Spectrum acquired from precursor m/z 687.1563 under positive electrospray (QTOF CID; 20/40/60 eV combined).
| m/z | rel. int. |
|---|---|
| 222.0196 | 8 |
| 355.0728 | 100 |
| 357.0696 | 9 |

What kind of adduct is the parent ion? [2M+Na]+
Molecular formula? C16H16N2O4S
Any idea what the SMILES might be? Cc1ccc(NC(=O)c2csc(C3CCCO3)n2)c(C(=O)O)c1
